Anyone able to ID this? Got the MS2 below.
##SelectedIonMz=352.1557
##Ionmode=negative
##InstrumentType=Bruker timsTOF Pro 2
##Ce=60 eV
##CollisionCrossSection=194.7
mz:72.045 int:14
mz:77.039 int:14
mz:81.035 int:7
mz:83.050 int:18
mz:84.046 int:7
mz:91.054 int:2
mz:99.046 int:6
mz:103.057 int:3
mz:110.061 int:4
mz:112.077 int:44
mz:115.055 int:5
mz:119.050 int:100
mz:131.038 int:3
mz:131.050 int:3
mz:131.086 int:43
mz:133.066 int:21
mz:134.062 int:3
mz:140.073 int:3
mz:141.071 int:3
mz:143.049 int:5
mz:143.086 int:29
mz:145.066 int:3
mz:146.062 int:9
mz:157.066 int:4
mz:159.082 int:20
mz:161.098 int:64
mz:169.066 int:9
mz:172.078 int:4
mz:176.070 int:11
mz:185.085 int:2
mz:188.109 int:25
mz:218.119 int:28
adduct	[M-H]-
neutral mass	353.1627
precursor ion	C21H22NO4-
fragments	161.098 C11H13O-, 143.086 C11H11-, 131.086 C10H11-, 119.050 C8H7O-, 112.077 C6H10NO-
formula	C21H23NO4
rdbe	11
groups	carboxylic acid; amide; benzene ring
smiles	N(C)(Cc1ccc(C(=O)O)cc1)C(=O)C1CCCOC1c1ccccc1
name	4-{[N-methyl-1-(2-phenyloxan-3-yl)formamido]methyl}benzoic acid
